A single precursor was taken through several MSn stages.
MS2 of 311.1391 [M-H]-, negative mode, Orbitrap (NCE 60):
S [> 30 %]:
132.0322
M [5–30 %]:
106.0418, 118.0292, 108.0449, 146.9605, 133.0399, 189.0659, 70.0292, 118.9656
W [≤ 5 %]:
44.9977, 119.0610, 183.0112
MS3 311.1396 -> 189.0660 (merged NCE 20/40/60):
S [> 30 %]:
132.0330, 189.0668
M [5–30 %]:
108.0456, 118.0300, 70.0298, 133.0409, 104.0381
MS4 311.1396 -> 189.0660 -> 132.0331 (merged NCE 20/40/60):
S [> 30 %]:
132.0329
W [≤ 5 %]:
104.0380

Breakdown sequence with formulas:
C18H19N2O3- -(C8H10O)-> C10H9N2O2- -(C3H5O)-> C7H4N2O-
{"formula": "C18H20N2O3", "smiles": "COc1ccc(CC(C)(O)CNc2nc3ccccc3o2)cc1"}
